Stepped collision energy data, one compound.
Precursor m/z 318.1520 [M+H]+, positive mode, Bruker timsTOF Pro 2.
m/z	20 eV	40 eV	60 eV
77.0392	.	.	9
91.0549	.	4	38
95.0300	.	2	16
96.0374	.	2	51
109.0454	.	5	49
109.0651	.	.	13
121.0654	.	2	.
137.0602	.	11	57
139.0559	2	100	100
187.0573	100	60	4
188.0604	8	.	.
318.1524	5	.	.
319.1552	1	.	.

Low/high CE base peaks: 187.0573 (C9H9F2O2+) / 139.0559 (C8H8FO+).
formula	C15H21F2NO4
name	[(2S,5R)-5-[({[2-(difluoromethoxy)-4-methoxyphenyl]methyl}amino)methyl]oxolan-2-yl]methanol
smiles	COc1ccc(CNCC2CCC(CO)O2)c(OC(F)F)c1
